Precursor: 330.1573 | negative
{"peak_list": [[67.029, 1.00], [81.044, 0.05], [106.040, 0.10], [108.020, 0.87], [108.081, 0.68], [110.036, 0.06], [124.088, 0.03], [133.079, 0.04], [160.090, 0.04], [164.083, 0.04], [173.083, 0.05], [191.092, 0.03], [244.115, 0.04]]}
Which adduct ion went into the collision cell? [M-H]-. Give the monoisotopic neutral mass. 331.1644. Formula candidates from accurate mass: C16H21N5O3 (+0.4 ppm), C14H23F2N5S (+1.1 ppm), C9H26N5O6P (+7.6 ppm), C14H28F3NS2 (+9.2 ppm), C12H25N7S2 (+9.9 ppm); 36 CHNOPSFCl formulas within 10 ppm. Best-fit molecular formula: C16H21N5O3. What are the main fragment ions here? 108.020 C4H2N3O-, 106.040 C5H4N3-, 67.029 C3H3N2-. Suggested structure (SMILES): CC(C)(C(=O)O)n1cc(NC(=O)c2ccnn2C2CCCC2)cn1. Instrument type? Bruker timsTOF Pro 2. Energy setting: 60 eV. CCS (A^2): 197.3.
